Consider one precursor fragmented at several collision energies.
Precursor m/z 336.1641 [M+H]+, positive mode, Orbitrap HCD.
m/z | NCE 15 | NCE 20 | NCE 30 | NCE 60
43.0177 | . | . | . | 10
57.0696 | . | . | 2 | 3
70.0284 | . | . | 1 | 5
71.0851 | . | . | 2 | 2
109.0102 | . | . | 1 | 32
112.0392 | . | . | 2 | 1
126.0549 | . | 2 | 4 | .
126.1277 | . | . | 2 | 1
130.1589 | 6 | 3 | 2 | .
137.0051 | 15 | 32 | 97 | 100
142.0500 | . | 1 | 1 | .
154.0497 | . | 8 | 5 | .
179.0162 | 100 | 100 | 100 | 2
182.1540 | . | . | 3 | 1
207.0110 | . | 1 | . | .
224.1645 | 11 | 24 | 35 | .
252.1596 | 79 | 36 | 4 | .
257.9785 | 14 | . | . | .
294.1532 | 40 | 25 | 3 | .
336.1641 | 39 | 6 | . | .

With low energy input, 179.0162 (C9H7O2S+) is the prominent product ion; with high energy input, 137.0051 (C7H5OS+) is.
1. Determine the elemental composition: C18H25NO3S
2. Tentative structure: CCCCC(CC)CN1C(=O)C(O)=C(C(C)=O)C1c1cccs1
